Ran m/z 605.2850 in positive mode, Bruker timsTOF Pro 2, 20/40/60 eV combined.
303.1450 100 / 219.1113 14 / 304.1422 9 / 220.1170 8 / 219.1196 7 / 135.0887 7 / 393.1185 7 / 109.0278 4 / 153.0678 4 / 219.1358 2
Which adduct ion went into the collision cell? [2M+H]+. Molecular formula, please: C15H18N4O3. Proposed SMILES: c1(OC2CCCC2NC(=O)c2ocnc2C2CC2)cn[nH]c1.
